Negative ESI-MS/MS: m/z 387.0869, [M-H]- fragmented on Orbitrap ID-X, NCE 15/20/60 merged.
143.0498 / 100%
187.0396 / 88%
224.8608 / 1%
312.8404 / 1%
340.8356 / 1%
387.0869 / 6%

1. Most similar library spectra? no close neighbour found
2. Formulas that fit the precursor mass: C11H23Cl2N6O3P (-1.2 ppm), C23H16O6 (-1.3 ppm), C16H13FN6O5 (+2.7 ppm); 90 CHNOPSFCl formulas within 5 ppm
3. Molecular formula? C23H16O6
4. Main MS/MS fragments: 187.0396 C11H7O3-; 143.0498 C10H7O-
5. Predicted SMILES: O=C(O)c1cc2ccccc2c(Cc2c(O)c(C(=O)O)cc3ccccc23)c1O
6. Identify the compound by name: Pamoic acid
